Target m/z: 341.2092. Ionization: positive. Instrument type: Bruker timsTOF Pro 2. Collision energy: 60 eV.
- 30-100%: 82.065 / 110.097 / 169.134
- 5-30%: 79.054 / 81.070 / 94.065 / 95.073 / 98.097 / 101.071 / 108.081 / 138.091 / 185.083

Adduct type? [M+H]+
Give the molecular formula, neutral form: C18H24N6O
Candidate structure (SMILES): CNC(=O)CN1CCC(CN(C)c2nc3ccccn3c2C#N)CC1
